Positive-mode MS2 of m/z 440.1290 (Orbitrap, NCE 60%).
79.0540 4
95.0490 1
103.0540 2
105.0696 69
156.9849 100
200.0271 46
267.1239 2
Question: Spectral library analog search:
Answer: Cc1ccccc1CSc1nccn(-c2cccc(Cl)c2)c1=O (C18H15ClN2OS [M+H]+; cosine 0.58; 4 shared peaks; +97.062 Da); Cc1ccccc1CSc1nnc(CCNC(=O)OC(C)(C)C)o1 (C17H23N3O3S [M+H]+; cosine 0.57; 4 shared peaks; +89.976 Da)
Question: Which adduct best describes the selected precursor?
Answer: [M+H]+
Question: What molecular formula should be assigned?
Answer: C22H19ClFN5O2
Question: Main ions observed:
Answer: 200.0271 C9H8ClFNO+, 156.9849 C7H3ClFO+, 105.0696 C8H9+, 79.0540 C6H7+
Question: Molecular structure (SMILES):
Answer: Cc1cccc(Cn2cnc3c(cnn3CCNC(=O)c3c(F)cccc3Cl)c2=O)c1
